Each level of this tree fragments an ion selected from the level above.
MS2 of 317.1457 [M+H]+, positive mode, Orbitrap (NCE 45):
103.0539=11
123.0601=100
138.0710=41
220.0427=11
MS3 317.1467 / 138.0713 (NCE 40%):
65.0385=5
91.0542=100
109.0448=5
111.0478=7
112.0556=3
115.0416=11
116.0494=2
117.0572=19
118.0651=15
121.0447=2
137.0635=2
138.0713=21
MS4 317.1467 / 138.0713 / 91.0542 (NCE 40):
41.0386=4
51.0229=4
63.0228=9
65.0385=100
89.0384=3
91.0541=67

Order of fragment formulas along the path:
C18H19F2N2O+, minus C10H10FNO gives C8H9FN+, minus CH2FN gives C7H7+
FORMULA: C18H18F2N2O
SMILES: CC(C(=O)Nc1ccc2c(c1F)CCNC2)c1ccccc1F
